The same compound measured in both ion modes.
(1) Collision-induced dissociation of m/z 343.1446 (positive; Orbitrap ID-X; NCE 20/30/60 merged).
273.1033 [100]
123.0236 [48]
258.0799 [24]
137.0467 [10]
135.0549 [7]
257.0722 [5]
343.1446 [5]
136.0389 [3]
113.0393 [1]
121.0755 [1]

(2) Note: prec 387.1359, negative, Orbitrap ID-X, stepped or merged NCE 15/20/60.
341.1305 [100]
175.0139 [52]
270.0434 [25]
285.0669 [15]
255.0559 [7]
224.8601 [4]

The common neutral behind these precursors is 342.1373 from 343.1446 as [M+H]+, 342.1377 from 387.1359 as [M+HCOO]-.
MolecularFormula: C19H19FN2O3
Fragment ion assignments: from the [M+HCOO]- precursor, 341.1305 C19H18FN2O3-
Inferred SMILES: c1ccc(F)cc1C(=O)Nc1ccc2c(c1)OCC(C)(C)C(=O)N2C
